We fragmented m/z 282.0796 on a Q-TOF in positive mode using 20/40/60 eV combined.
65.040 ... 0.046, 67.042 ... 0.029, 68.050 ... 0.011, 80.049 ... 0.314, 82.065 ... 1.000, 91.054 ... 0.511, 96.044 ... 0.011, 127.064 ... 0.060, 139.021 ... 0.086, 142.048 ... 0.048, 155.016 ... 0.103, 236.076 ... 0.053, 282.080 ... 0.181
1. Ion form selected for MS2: [M+H]+
2. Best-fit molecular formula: C13H15NO4S
3. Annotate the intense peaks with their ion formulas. 155.016 C7H7O2S+, 139.021 C7H7OS+, 91.054 C7H7+, 82.065 C5H8N+, 80.049 C5H6N+
4. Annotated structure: C#CCCC(NS(=O)(=O)c1ccc(C)cc1)C(=O)O
